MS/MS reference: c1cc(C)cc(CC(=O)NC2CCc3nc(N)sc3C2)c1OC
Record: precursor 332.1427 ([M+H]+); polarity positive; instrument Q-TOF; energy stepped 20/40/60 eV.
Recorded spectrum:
67.0546 4
77.0389 13
79.0547 6
94.0659 13
99.0272 3
103.0549 4
105.0707 31
107.0861 3
111.0272 25
126.0381 10
127.0340 9
135.0813 45
136.0221 3
151.0336 5
153.0490 100
155.0455 6
170.0754 62
196.0543 3
332.1431 45
Collision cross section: 176.6
